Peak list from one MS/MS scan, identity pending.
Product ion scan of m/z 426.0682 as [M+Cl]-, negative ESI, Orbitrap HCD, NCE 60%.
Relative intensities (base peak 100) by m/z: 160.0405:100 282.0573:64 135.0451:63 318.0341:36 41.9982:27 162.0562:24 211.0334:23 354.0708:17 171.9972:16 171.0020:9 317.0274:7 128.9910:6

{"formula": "C20H19ClFNO4", "name": "Tonabersat", "smiles": "CC(=O)c1ccc2c(c1)C(NC(=O)c1ccc(F)c(Cl)c1)C(O)C(C)(C)O2"}
